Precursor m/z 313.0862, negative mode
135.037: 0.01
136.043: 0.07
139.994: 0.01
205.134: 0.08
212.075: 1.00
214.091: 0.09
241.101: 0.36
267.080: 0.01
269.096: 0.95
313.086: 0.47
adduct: [M-H]-
neutral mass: 314.0936
candidate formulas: C13H18N2O5S (-0.5 ppm), C7H16F5N4O2P (+1.2 ppm), C9H17F2N4O4P (-6.6 ppm), C11H12F6N4 (-10.0 ppm); 63 CHNOPSFCl formulas within 10 ppm
formula: C13H18N2O5S
name: 2-{[4-(tert-butylsulfamoyl)phenyl]formamido}acetic acid
smiles: CC(C)(C)NS(=O)(=O)c1ccc(C(=O)NCC(=O)O)cc1
instrument: Bruker timsTOF Pro 2
collision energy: 20 eV
ccs: 184.6
